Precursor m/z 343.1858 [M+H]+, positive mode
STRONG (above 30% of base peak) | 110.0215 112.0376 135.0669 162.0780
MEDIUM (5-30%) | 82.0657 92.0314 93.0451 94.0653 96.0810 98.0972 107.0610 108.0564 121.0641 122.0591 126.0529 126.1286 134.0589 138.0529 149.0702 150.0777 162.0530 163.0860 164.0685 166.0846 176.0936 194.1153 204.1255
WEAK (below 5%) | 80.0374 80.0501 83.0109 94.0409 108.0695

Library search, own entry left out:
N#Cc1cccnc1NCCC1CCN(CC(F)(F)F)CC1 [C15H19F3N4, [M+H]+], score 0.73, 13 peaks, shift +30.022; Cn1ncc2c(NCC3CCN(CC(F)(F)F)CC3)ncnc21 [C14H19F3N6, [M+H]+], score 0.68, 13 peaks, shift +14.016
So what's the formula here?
C15H21F3N6
Loss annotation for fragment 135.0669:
C9H15F3N2
Key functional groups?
tertiary amine, piperidine, trifluoromethyl
Structure, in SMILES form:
Cc1nnc2ccc(NCCC3CCN(CC(F)(F)F)CC3)nn12
Which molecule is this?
3-methyl-N-{2-[1-(2,2,2-trifluoroethyl)piperidin-4-yl]ethyl}-[1,2,4]triazolo[4,3-b]pyridazin-6-amine
Instrument:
Bruker timsTOF Pro 2
Collision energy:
60 eV
Collision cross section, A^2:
177.3
